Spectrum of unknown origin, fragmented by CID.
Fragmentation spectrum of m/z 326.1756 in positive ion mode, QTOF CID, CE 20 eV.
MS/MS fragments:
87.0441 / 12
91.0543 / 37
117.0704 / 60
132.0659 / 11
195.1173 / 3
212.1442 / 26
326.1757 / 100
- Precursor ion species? [M+H]+
- Mass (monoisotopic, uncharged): 325.1678
- Which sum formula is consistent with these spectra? C20H23NO3
- Functional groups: amide; benzene ring
- Proposed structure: O=C(NCC(Cc1ccccc1)c1ccccc1)C1COCCO1
